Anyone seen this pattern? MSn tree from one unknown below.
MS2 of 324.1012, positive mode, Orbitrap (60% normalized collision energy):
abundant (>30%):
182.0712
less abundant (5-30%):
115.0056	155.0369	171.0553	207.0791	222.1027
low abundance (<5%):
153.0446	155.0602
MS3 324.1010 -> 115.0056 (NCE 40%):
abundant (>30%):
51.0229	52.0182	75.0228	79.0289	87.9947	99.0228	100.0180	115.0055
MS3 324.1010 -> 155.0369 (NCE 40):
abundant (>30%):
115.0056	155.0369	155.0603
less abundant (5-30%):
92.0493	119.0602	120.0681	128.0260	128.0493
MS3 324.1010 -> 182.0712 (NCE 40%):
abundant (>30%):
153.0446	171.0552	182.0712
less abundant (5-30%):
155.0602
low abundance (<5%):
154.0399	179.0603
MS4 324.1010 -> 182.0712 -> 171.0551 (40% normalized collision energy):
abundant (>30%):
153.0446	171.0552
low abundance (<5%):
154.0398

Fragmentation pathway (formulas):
C17H15ClN5+ -(C13H11N3)-> C4H4ClN2+
C17H15ClN5+ -(C10H7N3)-> C7H8ClN2+
C17H15ClN5+ -(C6H7ClN2)-> C11H8N3+
1. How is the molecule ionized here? [M+H]+
2. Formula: C17H14ClN5
3. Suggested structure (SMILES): n1(CC2CN(c3cc(C#N)c4ccccc4n3)C2)cc(Cl)cn1
4. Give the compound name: 2-{3-[(4-chloro-1H-pyrazol-1-yl)methyl]azetidin-1-yl}quinoline-4-carbonitrile
